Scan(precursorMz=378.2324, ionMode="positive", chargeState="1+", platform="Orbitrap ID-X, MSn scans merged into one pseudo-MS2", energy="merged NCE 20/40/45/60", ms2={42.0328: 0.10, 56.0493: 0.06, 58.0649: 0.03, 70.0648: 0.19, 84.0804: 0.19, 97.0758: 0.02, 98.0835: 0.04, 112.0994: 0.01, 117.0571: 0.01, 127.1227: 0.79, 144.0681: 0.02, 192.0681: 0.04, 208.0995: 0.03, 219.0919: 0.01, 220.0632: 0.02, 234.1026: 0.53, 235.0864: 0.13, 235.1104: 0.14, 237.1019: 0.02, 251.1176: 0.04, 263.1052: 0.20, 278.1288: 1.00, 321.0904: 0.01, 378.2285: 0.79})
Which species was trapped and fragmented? [M+H]+. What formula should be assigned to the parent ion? C19H32N5OS+. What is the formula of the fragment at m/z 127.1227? C7H15N2+. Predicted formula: C19H31N5OS. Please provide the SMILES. Cc1nnc(N2CCC(OCC#CCN3CCN(C(C)C)CC3)CC2)s1.
